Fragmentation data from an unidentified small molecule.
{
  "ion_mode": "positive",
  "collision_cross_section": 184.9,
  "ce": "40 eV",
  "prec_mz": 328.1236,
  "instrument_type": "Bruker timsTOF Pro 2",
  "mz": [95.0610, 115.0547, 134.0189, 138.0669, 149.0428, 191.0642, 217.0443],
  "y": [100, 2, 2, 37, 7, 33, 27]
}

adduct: [M+H]+
formula: C16H17N5OS
smiles: Cc1ccccc1-c1cnc(NC(=O)NCc2nccn2C)s1
